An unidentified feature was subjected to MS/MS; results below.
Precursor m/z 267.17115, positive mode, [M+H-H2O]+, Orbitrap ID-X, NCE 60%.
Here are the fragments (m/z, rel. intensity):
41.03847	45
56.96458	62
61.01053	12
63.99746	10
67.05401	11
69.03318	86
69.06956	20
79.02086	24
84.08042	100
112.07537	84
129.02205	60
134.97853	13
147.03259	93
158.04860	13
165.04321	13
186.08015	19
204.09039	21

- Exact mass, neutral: 284.1736
- Parent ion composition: C14H23N2O3+
- Identify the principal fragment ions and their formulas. 204.09039 C11H12N2O2+; 186.08015 C11H10N2O+; 147.03259 C8H5NO2+; 41.03847 C3H5+
- The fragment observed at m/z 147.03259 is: C8H5NO2+
- Going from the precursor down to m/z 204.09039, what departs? C3H11O
- what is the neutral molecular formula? C14H24N2O4
- Rings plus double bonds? 4
- Which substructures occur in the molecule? amide; alcohol; piperidine
- Best-matching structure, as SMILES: CC(O)(CO)CNC(=O)C1CCCN(C(=O)C2CC2)C1
